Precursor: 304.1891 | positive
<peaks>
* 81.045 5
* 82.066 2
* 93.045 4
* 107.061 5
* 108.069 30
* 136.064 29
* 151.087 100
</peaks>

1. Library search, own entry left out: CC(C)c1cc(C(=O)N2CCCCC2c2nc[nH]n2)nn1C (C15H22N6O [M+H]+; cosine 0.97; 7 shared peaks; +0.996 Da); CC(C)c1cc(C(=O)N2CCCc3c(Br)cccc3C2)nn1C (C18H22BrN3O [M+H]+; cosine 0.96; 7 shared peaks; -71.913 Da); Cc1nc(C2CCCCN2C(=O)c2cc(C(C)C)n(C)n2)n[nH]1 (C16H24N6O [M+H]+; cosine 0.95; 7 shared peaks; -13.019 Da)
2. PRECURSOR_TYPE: [M+H]+
3. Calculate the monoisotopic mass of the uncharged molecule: 303.1808
4. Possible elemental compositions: C12H26N5O2P (-1.9 ppm), C14H21N7O (+3.5 ppm), C8H23F2N7O3 (-4.0 ppm), C16H27F2NS (-4.6 ppm), C18H25NO3 (-5.3 ppm); 15 CHNOPSFCl formulas within 10 ppm
5. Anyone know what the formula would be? C14H21N7O
6. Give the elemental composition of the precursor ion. C14H22N7O+
7. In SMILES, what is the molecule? CC(C)c1cc(C(=O)NC(C)c2nnnn2C2CC2)nn1C
8. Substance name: N-[1-(1-cyclopropyl-1H-1,2,3,4-tetrazol-5-yl)ethyl]-1-methyl-5-(propan-2-yl)-1H-pyrazole-3-carboxamide
9. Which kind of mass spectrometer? Bruker timsTOF Pro 2
10. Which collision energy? 60 eV
